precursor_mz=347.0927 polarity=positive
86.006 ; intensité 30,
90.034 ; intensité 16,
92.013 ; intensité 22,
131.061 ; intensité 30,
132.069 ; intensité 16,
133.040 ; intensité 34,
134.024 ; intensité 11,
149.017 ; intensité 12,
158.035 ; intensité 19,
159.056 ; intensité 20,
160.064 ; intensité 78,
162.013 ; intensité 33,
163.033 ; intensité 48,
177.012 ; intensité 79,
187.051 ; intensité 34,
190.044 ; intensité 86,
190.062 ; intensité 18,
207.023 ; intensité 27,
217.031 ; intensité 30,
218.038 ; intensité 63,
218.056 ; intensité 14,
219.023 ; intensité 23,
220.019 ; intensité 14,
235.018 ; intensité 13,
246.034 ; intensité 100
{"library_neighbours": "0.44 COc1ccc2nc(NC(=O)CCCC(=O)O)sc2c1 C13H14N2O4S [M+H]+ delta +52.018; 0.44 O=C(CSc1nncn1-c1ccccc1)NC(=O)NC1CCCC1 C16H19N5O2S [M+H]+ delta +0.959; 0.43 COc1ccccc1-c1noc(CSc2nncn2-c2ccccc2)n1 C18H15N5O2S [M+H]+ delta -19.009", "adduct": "[M+H]+", "formula": "C14H14N6O3S", "smiles": "COC(=O)c1cc(C)nc2nc(SCCn3cncn3)[nH]c(=O)c12", "instrument": "Bruker timsTOF Pro 2", "collision_energy": "60 eV", "ccs": "174.7"}
